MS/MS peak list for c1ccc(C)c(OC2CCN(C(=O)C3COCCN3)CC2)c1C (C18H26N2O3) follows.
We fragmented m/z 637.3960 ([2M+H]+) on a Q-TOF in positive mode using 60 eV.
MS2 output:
peak_mz      Int. [%]
=========================
86.060       100
206.155      65
84.081       37
123.078      4
Collision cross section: 254.2
